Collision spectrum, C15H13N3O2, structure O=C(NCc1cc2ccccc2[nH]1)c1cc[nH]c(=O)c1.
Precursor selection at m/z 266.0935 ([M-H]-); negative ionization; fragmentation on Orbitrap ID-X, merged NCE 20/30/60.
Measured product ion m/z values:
266.0933 / 33.0%, 137.0350 / 100.0%, 94.0293 / 14.7%, 41.9981 / 44.7%
